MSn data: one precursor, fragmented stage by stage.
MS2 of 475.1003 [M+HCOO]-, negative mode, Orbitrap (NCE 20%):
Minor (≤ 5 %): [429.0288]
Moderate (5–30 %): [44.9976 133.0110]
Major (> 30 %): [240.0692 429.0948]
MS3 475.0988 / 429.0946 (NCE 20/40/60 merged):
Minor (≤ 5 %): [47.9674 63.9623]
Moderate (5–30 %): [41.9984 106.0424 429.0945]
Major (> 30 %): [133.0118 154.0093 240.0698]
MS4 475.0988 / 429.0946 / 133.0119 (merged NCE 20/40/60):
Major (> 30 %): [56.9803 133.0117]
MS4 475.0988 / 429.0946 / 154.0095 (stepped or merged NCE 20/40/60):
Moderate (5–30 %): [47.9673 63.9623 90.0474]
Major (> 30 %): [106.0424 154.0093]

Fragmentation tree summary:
C22H23N2O6S2-, minus CH2O2 gives C21H21N2O4S2-, minus C13H16N2O4S gives C8H5S-
C22H23N2O6S2-, minus CH2O2 gives C21H21N2O4S2-, minus C14H15N2O2S gives C7H6O2S-
What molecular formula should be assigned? C21H22N2O4S2
Assigned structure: O=C(NCCc1ccc(S(=O)(=O)N2CCOCC2)cc1)c1cc2ccccc2s1
